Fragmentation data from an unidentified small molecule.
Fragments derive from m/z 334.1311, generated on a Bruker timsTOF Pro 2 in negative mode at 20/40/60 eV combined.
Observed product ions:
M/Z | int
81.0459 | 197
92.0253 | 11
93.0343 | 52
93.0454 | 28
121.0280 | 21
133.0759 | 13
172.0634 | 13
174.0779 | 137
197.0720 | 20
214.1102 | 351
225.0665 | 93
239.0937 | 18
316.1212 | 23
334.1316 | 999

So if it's [M-H]-, the molecule itself is 334.1311 + 1.0073 = 335.1384 Da.
Mass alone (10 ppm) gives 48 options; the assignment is C18H17N5O2, error +0.5 ppm, RDBE 13.
Breaking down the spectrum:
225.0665 C13H9N2O2-, loss of C5H7N3
93.0343 C6H5O-, loss of C12H11N5O
This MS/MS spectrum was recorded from O=C(NCc1nncn1C1CC1)c1ccccc1Oc1cccnc1, which has the formula C18H17N5O2.
